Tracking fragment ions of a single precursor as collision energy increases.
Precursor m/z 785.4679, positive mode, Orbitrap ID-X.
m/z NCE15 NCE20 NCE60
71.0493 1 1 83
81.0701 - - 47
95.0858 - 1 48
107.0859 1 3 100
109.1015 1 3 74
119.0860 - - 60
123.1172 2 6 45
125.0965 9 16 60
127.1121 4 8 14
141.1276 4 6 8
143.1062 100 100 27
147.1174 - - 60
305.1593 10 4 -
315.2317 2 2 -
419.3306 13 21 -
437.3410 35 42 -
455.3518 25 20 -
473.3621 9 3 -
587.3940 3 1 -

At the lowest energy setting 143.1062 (C8H15O2+) is the base peak; at the highest, 107.0859 (C8H11+) is.
1. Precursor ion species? [M+H]+
2. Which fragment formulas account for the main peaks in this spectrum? 455.3518 C30H47O3+, 437.3410 C30H45O2+, 419.3306 C30H43O+, 147.1174 C11H15+, 143.1062 C8H15O2+, 127.1121 C8H15O+, 125.0965 C8H13O+, 123.1172 C9H15+
3. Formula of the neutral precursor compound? C41H68O14
4. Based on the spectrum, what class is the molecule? Lipids and lipid-like molecules / Steroids and steroid derivatives
5. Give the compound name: Isoastragaloside IV
6. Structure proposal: CC(C)(OC1OC(CO)C(O)C(O)C1O)C1CCC(C)(C2C(O)CC3(C)C4CC(O)C5C(C)(C)C(OC6OCC(O)C(O)C6O)CCC56CC46CCC23C)O1
